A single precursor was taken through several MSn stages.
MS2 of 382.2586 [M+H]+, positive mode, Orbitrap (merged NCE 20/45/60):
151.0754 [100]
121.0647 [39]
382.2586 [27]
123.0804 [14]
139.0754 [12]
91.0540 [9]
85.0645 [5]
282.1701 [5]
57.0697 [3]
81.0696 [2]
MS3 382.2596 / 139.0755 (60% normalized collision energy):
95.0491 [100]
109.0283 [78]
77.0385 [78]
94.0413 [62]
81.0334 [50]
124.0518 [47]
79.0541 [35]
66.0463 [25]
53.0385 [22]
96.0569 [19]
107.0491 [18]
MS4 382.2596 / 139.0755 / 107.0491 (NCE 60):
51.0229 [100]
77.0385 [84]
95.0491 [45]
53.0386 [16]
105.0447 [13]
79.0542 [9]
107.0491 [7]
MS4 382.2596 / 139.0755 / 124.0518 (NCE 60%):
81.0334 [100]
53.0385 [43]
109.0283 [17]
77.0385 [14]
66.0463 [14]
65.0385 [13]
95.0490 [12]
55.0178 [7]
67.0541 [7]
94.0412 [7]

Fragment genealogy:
C21H36NO5+, minus C13H25NO3 gives C8H11O2+, minus CH4O gives C7H7O+
C21H36NO5+, minus C13H25NO3 gives C8H11O2+, minus CH3 gives C7H8O2+
FORMULA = C21H35NO5
SMILES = C1C(O)CC(C)(C)N(CC(O)COCc2cc(OC)ccc2OC)C1(C)C
